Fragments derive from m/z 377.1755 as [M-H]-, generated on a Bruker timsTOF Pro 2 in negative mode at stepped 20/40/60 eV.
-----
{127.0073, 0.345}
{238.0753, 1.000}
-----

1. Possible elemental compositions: C22H28F2OS (-0.3 ppm), C19H27ClN4O2 (+1.4 ppm), C19H29F3O2S (-3.3 ppm), C25H22N4 (-4.4 ppm), C18H28F2O6 (-6.9 ppm); 80 CHNOPSFCl formulas within 10 ppm
2. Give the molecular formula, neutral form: C19H27ClN4O2
3. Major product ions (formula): 238.0753 C11H13ClN3O-; 127.0073 C5H4ClN2-
4. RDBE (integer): 8
5. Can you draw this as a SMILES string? N(C(=O)C1CCN(C(=O)NC2CCC(C)CC2)CC1)c1ccc(Cl)cn1
6. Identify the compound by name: N4-(5-chloropyridin-2-yl)-N1-[(1r,4r)-4-methylcyclohexyl]piperidine-1,4-dicarboxamide
